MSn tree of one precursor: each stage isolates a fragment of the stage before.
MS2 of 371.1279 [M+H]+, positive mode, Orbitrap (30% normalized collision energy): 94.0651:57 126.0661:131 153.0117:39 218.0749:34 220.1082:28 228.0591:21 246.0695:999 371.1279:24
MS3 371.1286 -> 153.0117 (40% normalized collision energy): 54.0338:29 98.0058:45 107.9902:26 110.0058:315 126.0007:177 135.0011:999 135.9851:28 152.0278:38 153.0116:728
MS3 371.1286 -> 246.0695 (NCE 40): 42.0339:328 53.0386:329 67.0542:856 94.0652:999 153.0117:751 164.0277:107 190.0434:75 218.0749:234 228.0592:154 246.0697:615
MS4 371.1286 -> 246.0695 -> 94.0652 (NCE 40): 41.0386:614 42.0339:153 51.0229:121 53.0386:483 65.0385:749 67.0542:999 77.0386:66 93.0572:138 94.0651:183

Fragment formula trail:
C17H19N6O2S+ -(C5H7N3O)-> C12H12N3OS+ -(C6H4N2OS)-> C6H8N+
Q: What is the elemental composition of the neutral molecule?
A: C17H18N6O2S
Q: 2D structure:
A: COc1cc(NC(=O)C2CCCN(c3ncnc4sccc34)C2)ncn1
